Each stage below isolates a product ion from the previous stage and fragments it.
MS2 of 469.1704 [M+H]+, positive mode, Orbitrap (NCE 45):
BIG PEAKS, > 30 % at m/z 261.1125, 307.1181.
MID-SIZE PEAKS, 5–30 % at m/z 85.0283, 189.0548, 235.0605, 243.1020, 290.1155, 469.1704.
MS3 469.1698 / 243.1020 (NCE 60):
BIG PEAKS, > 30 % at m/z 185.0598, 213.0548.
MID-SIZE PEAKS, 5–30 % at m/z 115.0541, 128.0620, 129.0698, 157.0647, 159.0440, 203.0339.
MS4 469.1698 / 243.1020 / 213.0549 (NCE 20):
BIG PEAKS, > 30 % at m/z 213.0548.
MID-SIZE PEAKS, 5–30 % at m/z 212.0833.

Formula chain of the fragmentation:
C22H29O11+, minus C7H14O8 gives C15H15O3+, minus C2H6 gives C13H9O3+
{"formula": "C22H28O11", "np_class": "Polyketides > Chromanes", "smiles": "COc1c2c(cc3oc(COC4OC(CO)C(O)C(O)C4O)cc(=O)c13)OC(C(C)(C)O)C2", "name": "Prim-O-glucosylcimifugin", "reported_from": "Saposhnikovia divaricata"}
